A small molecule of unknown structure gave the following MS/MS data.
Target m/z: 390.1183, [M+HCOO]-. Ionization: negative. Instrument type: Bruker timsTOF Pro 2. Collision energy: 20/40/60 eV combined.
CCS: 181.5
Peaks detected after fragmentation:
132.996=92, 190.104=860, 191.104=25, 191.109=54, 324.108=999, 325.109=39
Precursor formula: C17H22F2NO5S-. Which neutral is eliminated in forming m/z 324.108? CH3FO2. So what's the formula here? C16H21F2NO3S. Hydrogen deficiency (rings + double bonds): 6. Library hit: N-{[1-(2,6-difluorophenyl)cyclopentyl]methyl}-2-methanesulfonylpropanamide. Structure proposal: CC(C(=O)NCC1(c2c(F)cccc2F)CCCC1)S(C)(=O)=O.
